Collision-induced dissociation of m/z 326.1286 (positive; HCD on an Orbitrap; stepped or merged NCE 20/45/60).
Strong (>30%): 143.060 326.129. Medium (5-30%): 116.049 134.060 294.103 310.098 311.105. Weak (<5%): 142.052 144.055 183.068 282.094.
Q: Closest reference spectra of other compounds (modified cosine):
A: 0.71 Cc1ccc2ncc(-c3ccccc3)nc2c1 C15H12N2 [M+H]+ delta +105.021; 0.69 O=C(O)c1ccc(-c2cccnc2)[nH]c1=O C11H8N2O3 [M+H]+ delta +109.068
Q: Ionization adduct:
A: [M+H]+
Q: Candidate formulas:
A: C21H15N3O (-0.6 ppm), C11H13F2N9O (+0.6 ppm), C11H24N3O4PS (-3.7 ppm); 23 CHNOPSFCl formulas within 5 ppm
Q: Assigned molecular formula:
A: C21H15N3O
Q: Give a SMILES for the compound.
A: COc1ccc2ccccc2c1-c1nnc2ccc3ccccc3n12
